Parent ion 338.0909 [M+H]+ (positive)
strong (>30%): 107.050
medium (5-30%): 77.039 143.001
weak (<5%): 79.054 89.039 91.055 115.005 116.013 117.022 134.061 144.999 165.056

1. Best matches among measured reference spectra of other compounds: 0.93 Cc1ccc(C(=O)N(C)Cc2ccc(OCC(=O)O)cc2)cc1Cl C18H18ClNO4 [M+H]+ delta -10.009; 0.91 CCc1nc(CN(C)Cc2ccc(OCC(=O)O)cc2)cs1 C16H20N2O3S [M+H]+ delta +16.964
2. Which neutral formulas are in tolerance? C10H13F2N5O6 (+0.7 ppm), C9H20FNO9S (-1.9 ppm), C15H16ClN3O4 (+2.0 ppm), C12H20Cl2F3NO2 (+3.9 ppm), C19H16NO3P (-9.4 ppm); 85 CHNOPSFCl formulas within 10 ppm
3. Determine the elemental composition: C15H16ClN3O4
4. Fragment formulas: 165.056 C9H9O3+; 143.001 C5H4ClN2O+; 107.050 C7H7O+; 79.054 C6H7+; 77.039 C6H5+
5. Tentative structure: CN(Cc1ccc(OCC(=O)O)cc1)C(=O)c1c(Cl)cnn1C
6. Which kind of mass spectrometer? Bruker timsTOF Pro 2
7. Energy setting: 60 eV
8. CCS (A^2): 164.7
